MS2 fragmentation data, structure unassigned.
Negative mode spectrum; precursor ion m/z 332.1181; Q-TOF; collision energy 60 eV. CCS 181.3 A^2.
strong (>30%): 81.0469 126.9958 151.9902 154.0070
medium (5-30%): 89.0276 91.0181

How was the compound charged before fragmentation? [M-H]-
Formula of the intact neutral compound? C17H20ClN3O2
What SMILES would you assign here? Cc1nccn1CCCC(=O)NC1CCOc2c(Cl)cccc21
